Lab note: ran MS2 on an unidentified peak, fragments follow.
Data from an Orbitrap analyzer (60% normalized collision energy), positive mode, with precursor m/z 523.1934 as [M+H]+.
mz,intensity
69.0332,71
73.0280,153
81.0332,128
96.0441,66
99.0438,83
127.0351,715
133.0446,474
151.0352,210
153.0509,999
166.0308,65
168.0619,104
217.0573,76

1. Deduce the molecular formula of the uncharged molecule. C23H28F2N6O4S
2. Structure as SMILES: CCCSc1nc(NC2CC2c2ccc(F)c(F)c2)c2nnn(C3CC(OCCO)C(O)C3O)c2n1
3. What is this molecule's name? Ticagrelor
